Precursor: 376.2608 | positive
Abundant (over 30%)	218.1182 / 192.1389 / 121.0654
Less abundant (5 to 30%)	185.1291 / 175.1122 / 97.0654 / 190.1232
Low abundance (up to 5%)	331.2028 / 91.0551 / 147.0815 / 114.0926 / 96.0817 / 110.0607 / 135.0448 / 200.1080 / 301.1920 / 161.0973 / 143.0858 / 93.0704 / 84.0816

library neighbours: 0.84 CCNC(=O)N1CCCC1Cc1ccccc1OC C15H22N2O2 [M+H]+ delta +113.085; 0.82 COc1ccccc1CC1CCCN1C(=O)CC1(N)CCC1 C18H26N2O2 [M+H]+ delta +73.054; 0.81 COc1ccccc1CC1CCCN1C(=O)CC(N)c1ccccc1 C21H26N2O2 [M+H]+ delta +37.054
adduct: [M+H]+
neutral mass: 375.2522
candidate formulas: C19H30FN7 (-3.1 ppm), C21H33N3O3 (+3.5 ppm), C15H34N7O2P (+6.3 ppm), C18H34F5NO (-6.7 ppm); 20 CHNOPSFCl formulas within 10 ppm
formula: C21H33N3O3
smiles: COc1ccccc1CC1CCCN1C(=O)NCC1(N(C)C)CCOCC1
instrument: Bruker timsTOF Pro 2
collision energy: 40 eV
